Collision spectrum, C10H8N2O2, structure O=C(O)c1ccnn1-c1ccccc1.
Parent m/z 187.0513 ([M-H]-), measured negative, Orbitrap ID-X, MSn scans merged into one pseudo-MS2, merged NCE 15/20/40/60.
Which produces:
# Major [30-100%]
116.0503
# Moderate [5-30%]
40.0190; 143.0610 [C9H7N2-]
